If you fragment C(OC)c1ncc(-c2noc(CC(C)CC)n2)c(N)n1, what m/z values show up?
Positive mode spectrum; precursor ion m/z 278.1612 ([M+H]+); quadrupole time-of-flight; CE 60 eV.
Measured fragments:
Moderate (5-30%) at m/z 79.0304 / 92.0252 / 92.0377 / 93.0094 / 93.0454 / 108.0437 / 119.0362 / 133.0393 / 133.0522 / 146.0471 / 148.0630 / 165.0782.
Intense (30-100%) at m/z 94.0408 / 106.0406 / 119.0487 / 121.0516.
